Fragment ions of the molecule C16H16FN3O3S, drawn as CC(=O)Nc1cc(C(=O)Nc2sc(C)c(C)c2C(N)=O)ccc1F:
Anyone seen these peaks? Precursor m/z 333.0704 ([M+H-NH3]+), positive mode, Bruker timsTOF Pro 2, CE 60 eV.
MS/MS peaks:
        m/z  norm. int.  assignment
    63.0230           2
    83.0294          14
    90.0340          29      C6H4N+
   110.0403         100     C6H5FN+
   111.0246           2
   124.0560           3     C7H7FN+
   132.0447           2     C8H6NO+
   138.0352          26    C7H5FNO+
   139.0192           2
   152.0512           5    C8H7FNO+
   180.0458           9   C9H7FNO2+
